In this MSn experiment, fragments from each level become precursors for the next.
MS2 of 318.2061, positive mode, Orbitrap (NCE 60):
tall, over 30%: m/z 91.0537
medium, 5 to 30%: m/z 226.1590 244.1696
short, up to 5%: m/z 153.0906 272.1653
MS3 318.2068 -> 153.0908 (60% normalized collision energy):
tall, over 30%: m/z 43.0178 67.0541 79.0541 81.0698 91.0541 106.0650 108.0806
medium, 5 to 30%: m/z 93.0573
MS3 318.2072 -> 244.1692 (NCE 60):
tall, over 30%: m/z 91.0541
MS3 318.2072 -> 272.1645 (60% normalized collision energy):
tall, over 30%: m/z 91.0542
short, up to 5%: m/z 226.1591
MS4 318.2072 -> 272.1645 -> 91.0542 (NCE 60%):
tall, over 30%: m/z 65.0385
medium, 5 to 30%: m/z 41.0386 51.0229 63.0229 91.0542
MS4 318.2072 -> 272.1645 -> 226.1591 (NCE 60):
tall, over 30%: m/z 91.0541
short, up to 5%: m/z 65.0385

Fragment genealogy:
C19H28NO3+ -(C10H15NO)-> C9H13O2+
C19H28NO3+ -(C3H6O2)-> C16H22NO+
C19H28NO3+ -(C2H6O)-> C17H22NO2+ -(C10H15NO2)-> C7H7+
C19H28NO3+ -(C2H6O)-> C17H22NO2+ -(CH2O2)-> C16H20N+
In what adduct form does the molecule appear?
[M+H]+
Which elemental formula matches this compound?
C19H27NO3
Can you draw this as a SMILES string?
CCOC(=O)C12CCC(O)CC1CCN(Cc1ccccc1)C2
What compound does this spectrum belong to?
ethyl 2-benzyl-6-hydroxyoctahydro-8a(1H)-isoquinolinecarboxylate
